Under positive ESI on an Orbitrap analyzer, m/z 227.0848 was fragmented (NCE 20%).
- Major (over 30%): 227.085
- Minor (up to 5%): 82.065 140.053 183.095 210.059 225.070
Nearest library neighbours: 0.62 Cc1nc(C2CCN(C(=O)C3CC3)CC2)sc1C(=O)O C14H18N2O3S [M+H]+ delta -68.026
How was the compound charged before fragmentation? [M+H]+
State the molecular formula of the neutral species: C10H14N2O2S
Detected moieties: carboxylic acid; secondary amine; piperidine; thiazole
Tentative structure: Cc1nc(C2CCNCC2)sc1C(=O)O
